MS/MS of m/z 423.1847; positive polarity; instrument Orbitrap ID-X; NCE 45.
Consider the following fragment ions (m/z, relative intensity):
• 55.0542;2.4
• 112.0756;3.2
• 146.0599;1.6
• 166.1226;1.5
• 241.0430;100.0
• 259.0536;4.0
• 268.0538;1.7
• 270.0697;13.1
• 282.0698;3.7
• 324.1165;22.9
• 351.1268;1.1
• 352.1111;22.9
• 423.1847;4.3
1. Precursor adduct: [M+H]+
2. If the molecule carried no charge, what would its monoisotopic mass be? 422.1776
3. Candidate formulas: C23H26N4O2S (-0.5 ppm), C17H31ClF4N2OS (-1.8 ppm), C21H31N2O3PS (-4.4 ppm); 80 CHNOPSFCl formulas within 5 ppm
4. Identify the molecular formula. C23H26N4O2S
5. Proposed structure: Cc1ccc(-n2c(N3CCC(C(=O)NCC4CC4)CC3)nc3ccsc3c2=O)cc1
6. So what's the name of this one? N-(CYCLOPROPYLMETHYL)-1-[3-(4-METHYLPHENYL)-4-OXO-3H,4H-THIENO[3,2-D]PYRIMIDIN-2-YL]PIPERIDINE-4-CARBOXAMIDE
